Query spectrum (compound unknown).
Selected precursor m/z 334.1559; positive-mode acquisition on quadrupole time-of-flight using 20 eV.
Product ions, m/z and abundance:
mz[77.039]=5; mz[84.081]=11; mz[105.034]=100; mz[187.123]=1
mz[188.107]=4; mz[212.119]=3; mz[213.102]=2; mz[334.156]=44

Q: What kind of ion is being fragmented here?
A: [M+H]+
Q: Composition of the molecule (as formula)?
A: C20H19N3O2
Q: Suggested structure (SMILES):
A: C(#N)c1cccc(C(=O)NC2CCCN(C(=O)c3ccccc3)C2)c1
